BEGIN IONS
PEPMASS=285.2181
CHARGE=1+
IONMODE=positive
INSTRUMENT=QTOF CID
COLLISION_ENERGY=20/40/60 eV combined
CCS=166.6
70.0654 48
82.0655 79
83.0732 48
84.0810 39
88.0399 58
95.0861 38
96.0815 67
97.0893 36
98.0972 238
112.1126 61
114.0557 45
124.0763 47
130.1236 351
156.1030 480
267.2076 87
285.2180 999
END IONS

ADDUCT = [M+H]+
FORMULA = C15H28N2O3
NAME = N-[(5,5-dimethyloxolan-2-yl)methyl]-3-methoxy-4-methylpiperidine-1-carboxamide
SMILES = COC1CN(C(=O)NCC2CCC(C)(C)O2)CCC1C
